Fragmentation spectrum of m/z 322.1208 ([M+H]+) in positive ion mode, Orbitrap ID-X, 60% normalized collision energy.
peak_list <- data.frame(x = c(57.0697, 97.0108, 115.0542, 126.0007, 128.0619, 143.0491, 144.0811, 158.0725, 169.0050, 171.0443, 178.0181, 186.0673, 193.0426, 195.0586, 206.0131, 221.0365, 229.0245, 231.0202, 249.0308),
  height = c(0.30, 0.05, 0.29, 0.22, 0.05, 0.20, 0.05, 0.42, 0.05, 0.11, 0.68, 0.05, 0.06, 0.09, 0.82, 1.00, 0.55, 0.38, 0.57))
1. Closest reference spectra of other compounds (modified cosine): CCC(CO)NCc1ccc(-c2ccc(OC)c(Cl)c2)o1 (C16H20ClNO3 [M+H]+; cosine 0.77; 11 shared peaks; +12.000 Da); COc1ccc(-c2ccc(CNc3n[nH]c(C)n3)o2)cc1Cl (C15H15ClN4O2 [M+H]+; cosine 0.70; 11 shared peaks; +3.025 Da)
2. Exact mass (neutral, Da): 321.1132
3. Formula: C17H20ClNO3
4. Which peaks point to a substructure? 57.0697 = butyl cation
5. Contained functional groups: methoxy, secondary amine, benzene ring, furan, aryl chloride
6. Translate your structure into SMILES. c1(Cl)cc(-c2ccc(CNCC3CCCO3)o2)ccc1OC
